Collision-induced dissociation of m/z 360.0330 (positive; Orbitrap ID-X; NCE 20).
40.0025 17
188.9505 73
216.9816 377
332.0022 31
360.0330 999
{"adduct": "[M+H]+", "formula": "C14H15Cl2N3O2S", "precursor_ion": "C14H16Cl2N3O2S+", "fragments": "332.0022 C12H12Cl2N3O2S+, 216.9816 C9H7Cl2O2+, 188.9505 C7H3Cl2O2+", "groups": "amide; benzene ring; aryl chloride", "smiles": "N(C(=O)c1cc(Cl)c(OCC)c(Cl)c1)c1nnc(C(C)C)s1"}
